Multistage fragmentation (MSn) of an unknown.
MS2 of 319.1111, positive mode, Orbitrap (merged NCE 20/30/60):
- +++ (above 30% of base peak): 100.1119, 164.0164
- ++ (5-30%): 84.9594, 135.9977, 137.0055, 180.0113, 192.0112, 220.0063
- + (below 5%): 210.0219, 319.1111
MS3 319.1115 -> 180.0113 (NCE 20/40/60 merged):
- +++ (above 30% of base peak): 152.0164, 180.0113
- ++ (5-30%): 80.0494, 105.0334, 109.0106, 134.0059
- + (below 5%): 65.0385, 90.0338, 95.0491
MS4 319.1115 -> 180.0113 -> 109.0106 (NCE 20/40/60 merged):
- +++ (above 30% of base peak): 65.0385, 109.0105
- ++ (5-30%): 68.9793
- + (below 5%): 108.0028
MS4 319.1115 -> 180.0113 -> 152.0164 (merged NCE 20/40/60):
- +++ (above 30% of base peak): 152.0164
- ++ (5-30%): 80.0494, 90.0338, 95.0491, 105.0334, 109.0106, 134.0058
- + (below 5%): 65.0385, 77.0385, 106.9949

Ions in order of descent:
C16H19N2O3S+ -(C8H13NO)-> C8H6NO2S+ -(CO)-> C7H6NOS+
Adduct	[M+H]+
Formula	C16H18N2O3S
Smiles	CC1CCCCN1C(=O)Cn1c(=O)sc2ccccc2c1=O
